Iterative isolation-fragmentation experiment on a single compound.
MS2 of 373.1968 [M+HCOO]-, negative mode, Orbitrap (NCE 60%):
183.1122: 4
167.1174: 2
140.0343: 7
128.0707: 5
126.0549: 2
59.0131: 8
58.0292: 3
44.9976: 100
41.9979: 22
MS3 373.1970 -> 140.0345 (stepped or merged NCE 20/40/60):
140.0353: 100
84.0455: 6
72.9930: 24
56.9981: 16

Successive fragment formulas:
C17H29N2O7- -(C11H23NO4)-> C6H6NO3-
Question: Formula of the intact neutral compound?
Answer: C16H28N2O5
Question: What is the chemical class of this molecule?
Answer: Amino acids, peptides, and analogues
Question: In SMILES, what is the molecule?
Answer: CCCC(NC(=O)OC(C)(C)C)C(OC(C)=O)C(=O)NC1CC1
